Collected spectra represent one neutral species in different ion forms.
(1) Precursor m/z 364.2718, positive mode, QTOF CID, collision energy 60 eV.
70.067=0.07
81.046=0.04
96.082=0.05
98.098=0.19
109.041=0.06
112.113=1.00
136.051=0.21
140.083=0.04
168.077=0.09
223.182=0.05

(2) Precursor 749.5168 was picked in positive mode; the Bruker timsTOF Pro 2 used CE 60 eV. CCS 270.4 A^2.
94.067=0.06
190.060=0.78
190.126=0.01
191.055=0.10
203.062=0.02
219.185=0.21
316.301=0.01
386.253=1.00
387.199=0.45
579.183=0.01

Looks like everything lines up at 363.2645 from 364.2718 as [M+H]+, 363.2638 from 749.5168 as [2M+Na]+ neutral.
formula: C19H33N5O2
fragments: from the [2M+Na]+ precursor, 386.253 C19H33N5NaO2+, 190.060 C7H9N3NaO2+, 94.067 C6H8N+
smiles: COCCn1cc(NC(=O)N2CCCC(CN3CCC(C)CC3)C2)cn1
